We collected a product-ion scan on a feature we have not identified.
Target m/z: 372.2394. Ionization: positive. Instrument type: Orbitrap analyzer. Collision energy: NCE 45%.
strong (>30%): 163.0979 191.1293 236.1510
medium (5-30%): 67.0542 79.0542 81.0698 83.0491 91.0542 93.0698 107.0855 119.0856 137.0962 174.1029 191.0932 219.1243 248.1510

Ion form [M+H]+; neutral M computed as 372.2394 - 1.0073 = 371.2321.
Mass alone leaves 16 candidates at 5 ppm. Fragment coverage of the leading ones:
C20H29N5O2 0.0 ppm, 100%
C15H30ClN9 +2.3 ppm, 94%
C17H30FN5O3 -3.1 ppm, 91%
C19H33NO6 +3.6 ppm, 34%
Second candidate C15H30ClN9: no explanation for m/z 137.0962. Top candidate C20H29N5O2: C9H13O+.
The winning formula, C20H29N5O2, shows a 0.0 ppm deviation and RDBE 9.
Annotated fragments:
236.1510 C11H18N5O+, loss of C9H12O
219.1243 C11H15N4O+, loss of C9H15NO
191.1293 C10H15N4+, loss of C10H15NO2
163.0979 C8H11N4+, loss of C12H19NO2
119.0856 C9H11+, loss of C11H19N5O2
107.0855 C8H11+, loss of C12H19N5O2
93.0698 C7H9+, loss of C13H21N5O2
91.0542 C7H7+, loss of C13H23N5O2
79.0542 C6H7+, loss of C14H23N5O2
Bond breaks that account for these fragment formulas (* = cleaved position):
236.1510 *N(*)C(=O)c1nc(C)c(C)c(N2CCC(N)C2)n1
219.1243 *C(=O)c1nc(C)c(C)c(N2CCC(N)C2)n1
191.1293 *c1nc(C)c(C)c(N2CCC(N)C2)n1
Conclusion: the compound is Cc1nc(C(=O)N2CC=CCC23CCOCC3)nc(N2CCC(N)C2)c1C, formula C20H29N5O2.
